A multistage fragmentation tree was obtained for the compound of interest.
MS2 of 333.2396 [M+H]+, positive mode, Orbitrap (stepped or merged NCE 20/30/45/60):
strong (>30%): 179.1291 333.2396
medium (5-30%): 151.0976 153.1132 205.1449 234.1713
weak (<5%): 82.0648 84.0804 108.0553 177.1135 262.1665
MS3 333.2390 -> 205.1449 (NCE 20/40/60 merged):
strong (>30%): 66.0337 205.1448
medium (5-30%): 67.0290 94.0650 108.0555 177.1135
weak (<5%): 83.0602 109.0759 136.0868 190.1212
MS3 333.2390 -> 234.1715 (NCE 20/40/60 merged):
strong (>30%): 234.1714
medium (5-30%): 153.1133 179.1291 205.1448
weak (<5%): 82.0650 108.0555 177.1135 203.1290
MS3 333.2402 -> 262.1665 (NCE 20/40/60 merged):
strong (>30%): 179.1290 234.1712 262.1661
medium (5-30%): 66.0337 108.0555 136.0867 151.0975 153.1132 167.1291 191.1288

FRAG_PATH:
C17H29N6O+ -(C6H12N2O)-> C11H17N4+
C17H29N6O+ -(C5H9NO)-> C12H20N5+
C17H29N6O+ -(C4H9N)-> C13H20N5O+
Composition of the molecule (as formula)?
C17H28N6O
Proposed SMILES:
CCNc1cc(C)nc(N2CCN(CC(=O)N3CCCC3)CC2)n1
Which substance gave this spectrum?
2-{4-[4-(ethylamino)-6-methylpyrimidin-2-yl]piperazin-1-yl}-1-(pyrrolidin-1-yl)ethan-1-one
